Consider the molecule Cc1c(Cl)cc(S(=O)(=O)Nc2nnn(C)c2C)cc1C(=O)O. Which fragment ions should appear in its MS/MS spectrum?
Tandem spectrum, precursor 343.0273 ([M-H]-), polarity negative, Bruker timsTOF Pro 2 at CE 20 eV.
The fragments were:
mz,intensity
125.0164,4
153.0016,3
175.0295,10
187.9701,20
188.9780,100
232.9675,13
263.0610,9
299.0369,25
343.0270,17
CCS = 166.4
